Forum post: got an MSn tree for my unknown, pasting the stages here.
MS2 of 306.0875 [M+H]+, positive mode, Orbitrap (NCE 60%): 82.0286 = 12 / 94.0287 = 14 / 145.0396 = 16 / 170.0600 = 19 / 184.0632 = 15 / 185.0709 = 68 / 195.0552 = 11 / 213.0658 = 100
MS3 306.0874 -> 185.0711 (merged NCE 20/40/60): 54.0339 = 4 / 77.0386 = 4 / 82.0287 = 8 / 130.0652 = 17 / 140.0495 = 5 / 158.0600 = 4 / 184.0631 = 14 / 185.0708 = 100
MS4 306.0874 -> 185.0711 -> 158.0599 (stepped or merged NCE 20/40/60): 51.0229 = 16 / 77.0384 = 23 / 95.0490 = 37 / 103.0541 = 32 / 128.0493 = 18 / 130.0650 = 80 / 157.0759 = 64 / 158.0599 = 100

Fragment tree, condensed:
C17H12N3O3+ -(C6H3NO2)-> C11H9N2O+ -(CHN)-> C10H8NO+
{"formula": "C17H11N3O3", "smiles": "n1c(-c2ccco2)n(N=Cc2ccco2)c(=O)c2ccccc12"}
